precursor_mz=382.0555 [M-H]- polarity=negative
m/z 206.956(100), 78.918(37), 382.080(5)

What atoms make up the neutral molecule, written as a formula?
C19H18BrN3O
Assigned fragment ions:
206.956 C8H4BrN2-; 78.918 Br-
Predicted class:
Pyridines and derivatives / Halopyridines
Molecular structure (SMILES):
CCCC(NC(=O)C(C#N)=Cc1cccc(Br)n1)c1ccccc1
Which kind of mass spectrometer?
Orbitrap ID-X
Energy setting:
NCE 20
